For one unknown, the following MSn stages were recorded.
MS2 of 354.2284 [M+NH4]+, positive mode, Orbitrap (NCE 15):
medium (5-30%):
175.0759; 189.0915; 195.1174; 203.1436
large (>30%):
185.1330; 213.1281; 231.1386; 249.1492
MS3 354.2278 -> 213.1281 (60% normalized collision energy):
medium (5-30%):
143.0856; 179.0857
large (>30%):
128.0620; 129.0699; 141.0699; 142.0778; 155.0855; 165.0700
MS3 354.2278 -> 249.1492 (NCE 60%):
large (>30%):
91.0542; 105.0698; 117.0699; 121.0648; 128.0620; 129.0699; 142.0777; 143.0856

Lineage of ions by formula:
C19H32NO5+ -(C4H15NO4)-> C15H17O+
C19H32NO5+ -(C4H11NO2)-> C15H21O3+
- Formula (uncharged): C19H28O5
- Assign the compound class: Prenol lipids / Terpene lactones
- Structural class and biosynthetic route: Terpenoids / Sesquiterpenoids / Germacrane sesquiterpenoids
- Name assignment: 6-O-Isobutyrylbritannilactone
- Deduced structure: C=C1C(=O)OC2CC(C)=C(C(C)CCCO)C(OC(=O)C(C)C)C12
- Found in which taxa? Pentanema britannicum, Inula japonica
